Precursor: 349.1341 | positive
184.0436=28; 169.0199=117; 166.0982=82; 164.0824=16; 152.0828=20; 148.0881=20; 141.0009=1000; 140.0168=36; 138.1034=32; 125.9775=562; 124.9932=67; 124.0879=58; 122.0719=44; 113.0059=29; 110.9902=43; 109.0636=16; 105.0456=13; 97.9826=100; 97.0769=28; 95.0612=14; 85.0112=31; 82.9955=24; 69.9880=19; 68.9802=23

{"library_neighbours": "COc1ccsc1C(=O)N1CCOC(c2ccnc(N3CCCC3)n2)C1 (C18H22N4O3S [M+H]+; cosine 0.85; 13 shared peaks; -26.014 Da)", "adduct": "[M+H]+", "candidate_formulas": "C22H21O2P (-3.1 ppm), C16H20N4O3S (+3.5 ppm), C11H18F2N8OS (-6.9 ppm), C18H21ClN2O3 (+7.9 ppm), C10H25N2O9P (-8.5 ppm); 85 CHNOPSFCl formulas within 10 ppm", "formula": "C16H20N4O3S", "fragments": "166.0982 C8H12N3O+, 141.0009 C6H5O2S+, 124.0879 C6H10N3+", "smiles": "COc1ccsc1C(=O)N1CCOC(c2ccnc(N(C)C)n2)C1", "name": "4-[4-(3-methoxythiophene-2-carbonyl)morpholin-2-yl]-N,N-dimethylpyrimidin-2-amine", "instrument": "Bruker timsTOF Pro 2", "collision_energy": "60 eV", "ccs": "178.8"}
